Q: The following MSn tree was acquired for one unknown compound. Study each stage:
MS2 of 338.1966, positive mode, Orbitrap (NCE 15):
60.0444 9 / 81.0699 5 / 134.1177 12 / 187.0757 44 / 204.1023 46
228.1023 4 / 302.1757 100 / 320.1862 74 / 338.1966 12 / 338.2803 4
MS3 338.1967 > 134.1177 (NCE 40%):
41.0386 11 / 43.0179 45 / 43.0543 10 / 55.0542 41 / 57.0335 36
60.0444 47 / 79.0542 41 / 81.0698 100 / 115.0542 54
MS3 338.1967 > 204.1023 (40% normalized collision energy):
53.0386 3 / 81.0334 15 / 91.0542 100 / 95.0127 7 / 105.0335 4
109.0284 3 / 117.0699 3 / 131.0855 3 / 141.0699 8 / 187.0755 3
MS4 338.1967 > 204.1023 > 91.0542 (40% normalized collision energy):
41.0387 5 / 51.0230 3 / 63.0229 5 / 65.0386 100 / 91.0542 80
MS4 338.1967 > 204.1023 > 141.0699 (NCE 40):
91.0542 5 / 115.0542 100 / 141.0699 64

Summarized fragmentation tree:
C18H28NO5+ -(C12H12O3)-> C6H16NO2+
C18H28NO5+ -(C6H14O3)-> C12H14NO2+ -(C5H7NO2)-> C7H7+
C18H28NO5+ -(C6H14O3)-> C12H14NO2+ -(CH5NO2)-> C11H9+
Question: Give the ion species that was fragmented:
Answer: [M+H]+
Question: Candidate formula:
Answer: C18H27NO5
Question: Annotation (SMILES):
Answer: C(C(=O)NC(CO)CC(C)(C)O)C(O)CC(=O)Cc1ccccc1
